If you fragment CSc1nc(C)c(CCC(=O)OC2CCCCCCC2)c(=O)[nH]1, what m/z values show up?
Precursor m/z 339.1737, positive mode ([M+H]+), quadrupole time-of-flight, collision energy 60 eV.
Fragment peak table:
Ion m/z: 69.034 74.007 82.066 93.045 96.045 99.026 110.060 121.040 127.022 135.056 169.044 183.059 211.055
Relative intensity: 3 6 7 7 61 3 31 14 5 6 100 54 2
annotation: [C4H5O+] - - [C5H5N2+] - - - [C6H5N2O+] - [C7H7N2O+] [C7H9N2OS+] [C8H11N2OS+] -
Ion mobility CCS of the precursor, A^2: 189.7
